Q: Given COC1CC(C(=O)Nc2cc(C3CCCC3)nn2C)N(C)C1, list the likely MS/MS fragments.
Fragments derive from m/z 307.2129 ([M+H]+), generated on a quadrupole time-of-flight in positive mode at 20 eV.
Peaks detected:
above 30% of base peak	114.0917 / 307.2138
5-30%	82.0655 / 166.1346
